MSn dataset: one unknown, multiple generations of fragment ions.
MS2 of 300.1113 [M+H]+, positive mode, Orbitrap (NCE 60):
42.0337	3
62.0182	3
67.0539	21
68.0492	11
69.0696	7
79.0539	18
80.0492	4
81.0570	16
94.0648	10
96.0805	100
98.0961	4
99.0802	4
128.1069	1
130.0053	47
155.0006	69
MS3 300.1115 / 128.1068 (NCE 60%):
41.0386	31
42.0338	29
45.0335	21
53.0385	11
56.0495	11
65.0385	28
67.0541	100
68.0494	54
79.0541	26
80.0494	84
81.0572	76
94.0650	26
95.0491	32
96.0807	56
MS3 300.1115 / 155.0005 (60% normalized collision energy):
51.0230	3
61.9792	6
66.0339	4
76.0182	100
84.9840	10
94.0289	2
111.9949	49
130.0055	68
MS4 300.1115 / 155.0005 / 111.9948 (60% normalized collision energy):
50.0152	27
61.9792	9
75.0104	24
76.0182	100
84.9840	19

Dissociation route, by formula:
C13H19ClN3O3+, minus C6H5ClN2O2 gives C7H14NO+
C13H19ClN3O3+, minus C7H15NO2 gives C6H4ClN2O+, minus CHNO gives C5H3ClN+
formula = C13H18ClN3O3
smiles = C(=O)(Nc1ccc(Cl)cn1)N1CCC(O)(COC)CC1
